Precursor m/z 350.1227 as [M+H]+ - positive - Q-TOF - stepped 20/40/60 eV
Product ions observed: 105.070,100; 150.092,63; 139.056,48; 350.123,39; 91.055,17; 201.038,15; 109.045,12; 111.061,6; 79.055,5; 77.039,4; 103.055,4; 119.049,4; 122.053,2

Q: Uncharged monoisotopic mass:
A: 349.1148
Q: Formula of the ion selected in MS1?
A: C18H21FNO3S+
Q: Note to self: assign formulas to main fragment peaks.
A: 201.038 C9H10FO2S+, 150.092 C9H12NO+, 109.045 C7H6F+, 105.070 C8H9+, 103.055 C8H7+, 91.055 C7H7+, 79.055 C6H7+, 77.039 C6H5+
Q: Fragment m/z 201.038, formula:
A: C9H10FO2S+
Q: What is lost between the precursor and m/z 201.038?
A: C9H11NO
Q: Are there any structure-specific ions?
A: 109.045 = fluorobenzyl; 91.055 = benzyl/tropylium; 77.039 = phenyl
Q: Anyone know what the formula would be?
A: C18H20FNO3S
Q: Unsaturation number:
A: 9
Q: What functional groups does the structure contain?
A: amide; benzene ring; aryl fluoride
Q: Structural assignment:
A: Cc1cccc(CC(=O)NC(C)c2ccc(S(C)(=O)=O)c(F)c2)c1
